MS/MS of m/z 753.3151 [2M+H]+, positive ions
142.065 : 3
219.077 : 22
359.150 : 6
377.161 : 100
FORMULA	C21H20N4O3
PRECURSOR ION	C42H41N8O6+
NAME	3,5-diacetamido-N-[(isoquinolin-1-yl)methyl]benzamide
SMILES	CC(=O)Nc1cc(NC(C)=O)cc(C(=O)NCc2nccc3ccccc23)c1
INSTRUMENT	Bruker timsTOF Pro 2
COLLISION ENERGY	stepped 20/40/60 eV
CCS	265.2
